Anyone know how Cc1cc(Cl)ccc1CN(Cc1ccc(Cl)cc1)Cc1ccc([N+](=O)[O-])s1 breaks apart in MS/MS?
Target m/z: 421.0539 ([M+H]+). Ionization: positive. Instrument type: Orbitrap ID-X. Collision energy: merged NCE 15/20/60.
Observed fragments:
dominant (30-100%)	139.031 [C8H8Cl+]
intermediate (5-30%)	103.054 [C8H7+] 125.015 [C7H6Cl+]
